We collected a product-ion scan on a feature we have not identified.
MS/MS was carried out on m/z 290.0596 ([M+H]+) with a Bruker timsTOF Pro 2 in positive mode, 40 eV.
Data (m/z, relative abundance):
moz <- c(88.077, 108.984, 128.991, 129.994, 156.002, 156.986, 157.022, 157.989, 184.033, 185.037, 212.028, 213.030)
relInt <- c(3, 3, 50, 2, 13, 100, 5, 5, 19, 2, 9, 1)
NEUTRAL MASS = 289.0517
PRECURSOR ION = C12H14ClFNO4+
FRAGMENTS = 184.033 C9H8ClFN+, 156.986 C7H3ClFO+, 128.991 C6H3ClF+
FORMULA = C12H13ClFNO4
SMILES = c1(C(=O)NC(C)(COC)C(=O)O)ccc(Cl)c(F)c1
